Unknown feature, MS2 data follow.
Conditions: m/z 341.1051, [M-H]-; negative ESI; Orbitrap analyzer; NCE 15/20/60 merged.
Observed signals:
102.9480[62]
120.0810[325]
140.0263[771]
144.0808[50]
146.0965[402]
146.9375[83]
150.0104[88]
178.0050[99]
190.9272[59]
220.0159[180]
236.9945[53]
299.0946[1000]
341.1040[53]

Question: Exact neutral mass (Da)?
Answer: 342.1135
Question: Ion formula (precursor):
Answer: C19H18ClN2O2-
Question: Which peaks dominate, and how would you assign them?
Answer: 299.0946 C17H16ClN2O-, 220.0159 C11H7ClNO2-, 178.0050 C9H5ClNO-, 150.0104 C8H5ClN-, 146.0965 C10H12N-, 144.0808 C10H10N-, 140.0263 C7H7ClN-, 120.0810 C8H10N-
Question: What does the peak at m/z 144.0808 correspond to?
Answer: C10H10N-
Question: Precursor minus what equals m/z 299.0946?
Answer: C2H2O
Question: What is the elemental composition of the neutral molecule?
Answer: C19H19ClN2O2
Question: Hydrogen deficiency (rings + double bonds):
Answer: 11
Question: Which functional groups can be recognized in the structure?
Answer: imide, aniline nitrogen, benzene ring, aryl chloride
Question: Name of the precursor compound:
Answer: 1-(4-chloro-2-methylphenyl)-3-(4-ethylanilino)-2,5-pyrrolidinedione
Question: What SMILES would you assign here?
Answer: c1cc(N2C(=O)CC(Nc3ccc(CC)cc3)C2=O)c(C)cc1Cl
